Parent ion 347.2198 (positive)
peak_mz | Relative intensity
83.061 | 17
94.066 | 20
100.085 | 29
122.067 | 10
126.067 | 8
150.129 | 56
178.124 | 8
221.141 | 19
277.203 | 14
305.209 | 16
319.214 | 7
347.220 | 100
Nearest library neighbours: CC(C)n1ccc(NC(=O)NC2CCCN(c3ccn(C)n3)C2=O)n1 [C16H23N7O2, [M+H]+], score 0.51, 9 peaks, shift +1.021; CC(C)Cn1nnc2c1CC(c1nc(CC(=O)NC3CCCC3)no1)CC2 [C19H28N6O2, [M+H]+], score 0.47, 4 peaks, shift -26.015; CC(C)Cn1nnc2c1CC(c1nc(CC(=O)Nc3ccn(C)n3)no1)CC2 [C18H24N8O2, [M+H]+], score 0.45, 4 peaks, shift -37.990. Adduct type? [M+H]+. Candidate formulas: C9H28ClFN10O (+1.5 ppm), C17H26N6O2 (+2.3 ppm), C12H27ClN10 (+4.8 ppm); 28 CHNOPSFCl formulas within 10 ppm. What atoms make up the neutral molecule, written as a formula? C17H26N6O2. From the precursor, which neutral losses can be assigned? C2H2O (ketene) to 305.209. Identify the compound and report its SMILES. CC(=O)N(C)CCc1noc(C2CCc3nnn(CC(C)C)c3C2)n1. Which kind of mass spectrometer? Bruker timsTOF Pro 2. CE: stepped 20/40/60 eV. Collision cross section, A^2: 175.3.
